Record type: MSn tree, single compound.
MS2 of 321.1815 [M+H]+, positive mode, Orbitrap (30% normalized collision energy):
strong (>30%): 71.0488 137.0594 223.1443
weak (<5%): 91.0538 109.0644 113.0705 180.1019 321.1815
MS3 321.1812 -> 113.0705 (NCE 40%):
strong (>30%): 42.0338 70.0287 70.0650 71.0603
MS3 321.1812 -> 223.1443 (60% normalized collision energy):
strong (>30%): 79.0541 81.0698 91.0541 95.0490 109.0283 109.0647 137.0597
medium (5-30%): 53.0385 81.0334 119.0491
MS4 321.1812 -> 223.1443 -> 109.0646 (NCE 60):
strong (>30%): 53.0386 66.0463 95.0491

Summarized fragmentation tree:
C17H25N2O4+ -(C12H16O3)-> C5H9N2O+
C17H25N2O4+ -(C5H6O2)-> C12H19N2O2+ -(C5H10N2O)-> C7H9O+
FORMULA	C17H24N2O4
SMILES	O=C(C1CCCO1)N1CCN(C(=O)c2occc2C(C)C)CC1
